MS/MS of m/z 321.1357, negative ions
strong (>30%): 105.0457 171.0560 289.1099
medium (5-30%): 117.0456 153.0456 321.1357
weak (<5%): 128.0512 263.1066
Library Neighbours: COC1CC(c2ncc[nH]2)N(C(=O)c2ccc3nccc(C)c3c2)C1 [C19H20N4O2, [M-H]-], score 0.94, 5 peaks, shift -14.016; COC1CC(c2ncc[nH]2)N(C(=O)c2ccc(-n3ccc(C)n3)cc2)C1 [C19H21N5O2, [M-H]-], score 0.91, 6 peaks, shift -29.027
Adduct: [M-H]-
Neutral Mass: 322.1430
Formula: C18H18N4O2
Fragments: 289.1099 C17H13N4O-; 171.0560 C10H7N2O-; 153.0456 C10H5N2-; 128.0512 C9H6N-; 117.0456 C7H5N2-; 105.0457 C6H5N2-
Neutral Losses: CH4O (methanol) to 289.1099
Smiles: COC1CC(c2ncc[nH]2)N(C(=O)c2ccc3ncccc3c2)C1
Instrument: Bruker timsTOF Pro 2
Collision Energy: 20/40/60 eV combined
Ccs: 176.6
